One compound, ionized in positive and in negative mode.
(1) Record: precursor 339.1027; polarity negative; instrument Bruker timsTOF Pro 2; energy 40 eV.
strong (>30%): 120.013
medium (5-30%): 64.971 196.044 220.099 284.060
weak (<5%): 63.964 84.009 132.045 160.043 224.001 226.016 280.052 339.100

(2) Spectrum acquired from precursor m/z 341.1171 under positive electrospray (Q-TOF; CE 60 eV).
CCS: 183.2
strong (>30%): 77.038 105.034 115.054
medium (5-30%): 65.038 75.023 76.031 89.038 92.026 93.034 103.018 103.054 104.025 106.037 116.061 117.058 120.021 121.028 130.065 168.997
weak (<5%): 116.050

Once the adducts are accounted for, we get 340.1100 from 339.1027 as [M-H]-; 340.1098 from 341.1171 as [M+H]+.
Q: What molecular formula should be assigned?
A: C15H20N2O5S
Q: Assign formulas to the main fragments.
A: from the [M-H]- precursor, 284.060 C12H14NO5S-; 220.099 C12H14NO3-; 196.044 C9H10NO2S-; 120.013 C3H6NO2S-; 64.971 HO2S-
Q: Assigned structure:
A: O=C(NCC1OCCCO1)c1cccc(S(=O)(=O)NCC=C)c1
Q: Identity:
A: N-[(1,3-dioxan-2-yl)methyl]-3-[(prop-2-en-1-yl)sulfamoyl]benzamide
